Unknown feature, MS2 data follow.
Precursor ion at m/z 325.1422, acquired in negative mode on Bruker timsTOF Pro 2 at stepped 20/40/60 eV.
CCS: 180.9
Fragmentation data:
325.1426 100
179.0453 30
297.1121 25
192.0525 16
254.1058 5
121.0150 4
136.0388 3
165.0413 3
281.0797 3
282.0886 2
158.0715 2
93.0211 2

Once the [M-H]- adduct is accounted for, M = 325.1422 + 1.0073 = 326.1495 Da.
Accurate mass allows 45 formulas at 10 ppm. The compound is C16H18N6O2 (+1.1 ppm, 11 rings plus double bonds).
Product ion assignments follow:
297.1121 C14H13N6O2-, loss of ethylene (C2H4)
281.0797 C13H9N6O2-, loss of C3H8
192.0525 C7H6N5O2-, loss of C9H11N
179.0453 C6H5N5O2-, loss of C10H12N
165.0413 C6H5N4O2-, loss of C10H12N2
121.0150 C4HN4O-, loss of C12H16N2O
Substructures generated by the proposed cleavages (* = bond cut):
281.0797 *C(*)(CNc1nc2c(=O)[nH]c(=O)n(C)c2[nH]1)c1ccccn1
192.0525 *CNc1nc2c(=O)[nH]c(=O)n(C)c2[nH]1
179.0453 *Nc1nc2c(=O)[nH]c(=O)n(C)c2[nH]1
165.0413 *c1nc2c(=O)[nH]c(=O)n(C)c2[nH]1
Taken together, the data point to Cn1c(=O)[nH]c(=O)c2nc(NCC3(c4ccccn4)CCC3)[nH]c21 (C16H18N6O2).
